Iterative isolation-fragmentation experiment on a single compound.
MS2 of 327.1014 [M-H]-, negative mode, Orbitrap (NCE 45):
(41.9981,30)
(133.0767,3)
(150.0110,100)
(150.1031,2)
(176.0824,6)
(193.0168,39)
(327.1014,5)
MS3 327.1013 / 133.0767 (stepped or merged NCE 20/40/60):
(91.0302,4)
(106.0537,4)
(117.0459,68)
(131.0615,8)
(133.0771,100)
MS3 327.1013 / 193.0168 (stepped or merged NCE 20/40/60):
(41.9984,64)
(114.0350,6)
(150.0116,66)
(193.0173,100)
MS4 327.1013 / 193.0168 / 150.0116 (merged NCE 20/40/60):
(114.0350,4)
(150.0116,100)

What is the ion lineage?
C17H16ClN4O-, minus C9H7ClN2O gives C8H9N2-
C17H16ClN4O-, minus C8H10N2 gives C9H6ClN2O-, minus CHNO gives C8H5ClN-
1. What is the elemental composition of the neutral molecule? C17H17ClN4O
2. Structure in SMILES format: O=C(c1cc2cc(Cl)ccc2[nH]1)N1CCCCC1c1ncc[nH]1
